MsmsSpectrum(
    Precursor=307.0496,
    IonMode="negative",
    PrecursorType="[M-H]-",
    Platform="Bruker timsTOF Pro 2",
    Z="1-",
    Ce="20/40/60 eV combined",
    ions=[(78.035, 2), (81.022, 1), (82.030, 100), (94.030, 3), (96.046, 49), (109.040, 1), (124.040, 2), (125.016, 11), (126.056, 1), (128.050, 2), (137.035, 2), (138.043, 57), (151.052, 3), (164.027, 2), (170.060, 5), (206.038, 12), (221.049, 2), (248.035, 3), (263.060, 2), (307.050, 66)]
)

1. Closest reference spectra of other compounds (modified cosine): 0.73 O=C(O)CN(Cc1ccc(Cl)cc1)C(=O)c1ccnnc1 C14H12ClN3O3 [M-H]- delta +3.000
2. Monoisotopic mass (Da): 308.0564
3. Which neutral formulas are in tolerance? C8H16F3N2O3PS (-0.8 ppm), C14H13ClN2O4 (+1.6 ppm), C13H13N2O5P (+2.2 ppm), C8H14ClN6O3P (+4.9 ppm), C7H15F2N2O7P (-5.3 ppm); 77 CHNOPSFCl formulas within 10 ppm
4. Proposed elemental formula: C14H13ClN2O4
5. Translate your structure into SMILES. Cc1cc(C(=O)N(CC(=O)O)Cc2ccccc2Cl)no1
